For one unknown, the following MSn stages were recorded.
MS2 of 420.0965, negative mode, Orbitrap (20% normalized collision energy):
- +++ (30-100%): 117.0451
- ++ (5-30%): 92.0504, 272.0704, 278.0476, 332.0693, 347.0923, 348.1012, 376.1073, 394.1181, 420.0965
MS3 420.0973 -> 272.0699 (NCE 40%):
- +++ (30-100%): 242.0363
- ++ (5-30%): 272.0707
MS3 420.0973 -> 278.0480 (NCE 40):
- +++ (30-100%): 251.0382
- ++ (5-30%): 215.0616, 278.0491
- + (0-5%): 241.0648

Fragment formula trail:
C20H15ClN7O2- -(C6H9ClO2)-> C14H6N7-
C20H15ClN7O2- -(C3H11ClN2O2)-> C17H4N5-
Adduct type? [M-H]-
Deduce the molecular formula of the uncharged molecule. C20H16ClN7O2
SMILES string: CN(CC(=O)O)c1ncc(-c2nnnn2-c2ccccc2)c(-c2ccc(Cl)cc2)n1
